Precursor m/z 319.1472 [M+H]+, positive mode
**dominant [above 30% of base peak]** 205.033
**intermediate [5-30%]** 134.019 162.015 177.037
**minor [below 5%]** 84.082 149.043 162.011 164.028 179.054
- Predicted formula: C17H22N2O2S
- Fragmentation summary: 205.033 C11H9O2S+; 177.037 C10H9OS+; 162.015 C9H6OS+; 134.019 C8H6S+; 84.082 C5H10N+
- Which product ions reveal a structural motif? 84.082 = tetrahydropyridinium (piperidine type)
- What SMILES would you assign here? COc1ccc2sc(C(=O)N(C)C3CCNCC3)c(C)c2c1
- MS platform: Bruker timsTOF Pro 2
- Energy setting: 40 eV
- Collision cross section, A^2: 180.7
